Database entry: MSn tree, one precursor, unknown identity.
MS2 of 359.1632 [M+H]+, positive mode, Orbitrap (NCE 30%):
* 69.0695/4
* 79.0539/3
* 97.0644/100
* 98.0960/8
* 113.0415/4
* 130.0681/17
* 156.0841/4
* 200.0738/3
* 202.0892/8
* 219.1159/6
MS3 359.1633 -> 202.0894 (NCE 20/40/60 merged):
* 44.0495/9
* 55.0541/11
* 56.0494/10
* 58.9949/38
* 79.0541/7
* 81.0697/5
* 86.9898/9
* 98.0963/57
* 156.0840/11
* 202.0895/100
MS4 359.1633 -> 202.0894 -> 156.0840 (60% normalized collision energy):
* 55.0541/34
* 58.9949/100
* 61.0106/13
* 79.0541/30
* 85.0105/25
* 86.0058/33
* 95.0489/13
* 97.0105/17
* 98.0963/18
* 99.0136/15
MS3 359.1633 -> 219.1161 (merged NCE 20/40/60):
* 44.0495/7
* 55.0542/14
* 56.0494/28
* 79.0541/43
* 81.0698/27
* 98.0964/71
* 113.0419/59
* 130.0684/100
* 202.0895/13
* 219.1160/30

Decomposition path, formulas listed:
C16H27N2O5S+ -(C7H11NO3)-> C9H16NO2S+ -(CH2O2)-> C8H14NS+
C16H27N2O5S+ -(C7H8O3)-> C9H19N2O2S+
Q: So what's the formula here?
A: C16H26N2O5S
Q: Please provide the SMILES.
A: CC1(C)CC1C(=O)NC(=CCCCCSCC(N)C(=O)O)C(=O)O
Q: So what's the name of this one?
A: Cilastatin
